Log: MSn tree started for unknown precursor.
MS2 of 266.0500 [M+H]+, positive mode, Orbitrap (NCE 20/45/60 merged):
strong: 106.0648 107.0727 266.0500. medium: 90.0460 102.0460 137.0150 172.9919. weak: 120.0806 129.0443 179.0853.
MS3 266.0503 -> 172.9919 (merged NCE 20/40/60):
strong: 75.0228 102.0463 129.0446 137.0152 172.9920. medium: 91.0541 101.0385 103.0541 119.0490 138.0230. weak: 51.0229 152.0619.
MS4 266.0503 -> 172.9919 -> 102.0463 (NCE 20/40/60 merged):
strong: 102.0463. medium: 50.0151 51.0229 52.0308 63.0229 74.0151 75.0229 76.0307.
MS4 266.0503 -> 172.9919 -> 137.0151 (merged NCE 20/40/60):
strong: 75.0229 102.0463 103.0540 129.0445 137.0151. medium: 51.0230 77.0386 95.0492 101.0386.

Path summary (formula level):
C14H14Cl2N+ -(C6H7N)-> C8H7Cl2+ -(Cl2H)-> C8H6+
C14H14Cl2N+ -(C6H7N)-> C8H7Cl2+ -(ClH)-> C8H6Cl+
Q: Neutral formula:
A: C14H13Cl2N
Q: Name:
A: 4-(3,4-Dichlorophenethyl)aniline
Q: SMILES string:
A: Nc1ccc(CCc2ccc(Cl)c(Cl)c2)cc1
